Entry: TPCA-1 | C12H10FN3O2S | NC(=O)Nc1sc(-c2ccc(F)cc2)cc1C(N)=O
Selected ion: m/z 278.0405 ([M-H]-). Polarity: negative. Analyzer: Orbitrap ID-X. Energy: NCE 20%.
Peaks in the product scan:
41.9984 3
192.0287 100
201.0467 96
218.0079 2
235.0341 84
